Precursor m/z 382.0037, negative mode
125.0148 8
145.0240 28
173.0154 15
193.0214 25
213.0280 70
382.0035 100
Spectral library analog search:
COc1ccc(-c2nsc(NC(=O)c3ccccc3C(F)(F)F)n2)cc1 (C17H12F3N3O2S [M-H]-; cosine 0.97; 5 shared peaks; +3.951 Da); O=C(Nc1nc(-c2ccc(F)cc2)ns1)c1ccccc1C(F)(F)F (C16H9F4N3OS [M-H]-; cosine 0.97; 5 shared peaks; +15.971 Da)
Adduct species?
[M-H]-
What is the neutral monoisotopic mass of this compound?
383.0107
Molecular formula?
C16H9ClF3N3OS
State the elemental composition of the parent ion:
C16H8ClF3N3OS-
What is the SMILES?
O=C(Nc1nc(-c2ccccc2Cl)ns1)c1ccccc1C(F)(F)F
Instrument:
Bruker timsTOF Pro 2
Which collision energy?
stepped 20/40/60 eV
CCS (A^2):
182.5
